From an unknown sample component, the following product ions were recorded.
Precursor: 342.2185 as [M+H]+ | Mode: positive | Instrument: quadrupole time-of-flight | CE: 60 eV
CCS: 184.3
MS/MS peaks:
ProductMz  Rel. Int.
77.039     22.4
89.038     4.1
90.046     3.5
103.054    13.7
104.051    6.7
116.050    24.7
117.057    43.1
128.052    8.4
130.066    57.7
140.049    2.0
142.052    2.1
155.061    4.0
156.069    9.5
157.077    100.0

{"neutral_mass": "341.2103", "precursor_ion": "C20H28N3O2+", "fragments": "157.077 C10H9N2+; 156.069 C10H8N2+; 155.061 C10H7N2+; 128.052 C9H6N+; 117.057 C8H7N+; 104.051 C7H6N+; 77.039 C6H5+", "diagnostic_ions": "77.039 = phenyl", "formula": "C20H27N3O2", "smiles": "c1ccc(-n2ccc(CN(CC3CCCO3)CC3CCCO3)n2)cc1"}
